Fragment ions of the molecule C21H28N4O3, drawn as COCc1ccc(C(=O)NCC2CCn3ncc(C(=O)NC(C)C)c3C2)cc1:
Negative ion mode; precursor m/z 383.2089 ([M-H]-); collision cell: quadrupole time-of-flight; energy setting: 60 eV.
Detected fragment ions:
<mz_array>93.0458 106.0527 116.0494 117.0442 119.0603 121.0757 131.0582 131.0627 133.0777 176.0844 218.1203 218.1296</mz_array>
<intensity_array>0.05 0.06 0.11 0.15 0.04 0.08 0.15 0.08 1.00 0.04 0.07 0.08</intensity_array>
CCS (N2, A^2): 195.7
